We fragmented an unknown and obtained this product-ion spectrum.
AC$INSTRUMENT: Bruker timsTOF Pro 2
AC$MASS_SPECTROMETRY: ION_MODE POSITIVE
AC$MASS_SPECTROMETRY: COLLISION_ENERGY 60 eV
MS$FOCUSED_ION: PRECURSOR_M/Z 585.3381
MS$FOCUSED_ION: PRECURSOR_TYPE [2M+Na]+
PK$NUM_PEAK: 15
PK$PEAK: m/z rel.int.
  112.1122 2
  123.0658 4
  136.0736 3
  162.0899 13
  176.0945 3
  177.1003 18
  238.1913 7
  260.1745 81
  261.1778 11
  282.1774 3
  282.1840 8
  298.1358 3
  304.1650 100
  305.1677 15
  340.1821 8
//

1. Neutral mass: 281.1739
2. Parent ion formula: C28H46N6NaO6+
3. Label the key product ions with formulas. 260.1745 C13H23N3NaO+, 177.1003 C8H14N2NaO+, 162.0899 C8H13NNaO+, 136.0736 C6H11NNaO+
4. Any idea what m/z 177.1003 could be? C8H14N2NaO+
5. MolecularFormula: C14H23N3O3
6. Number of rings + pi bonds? 5
7. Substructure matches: lactam
8. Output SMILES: CC(C)N1CCCC(n2nc(C(C)(C)C)oc2=O)C1=O
9. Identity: 3-(5-tert-butyl-2-oxo-2,3-dihydro-1,3,4-oxadiazol-3-yl)-1-(propan-2-yl)piperidin-2-one
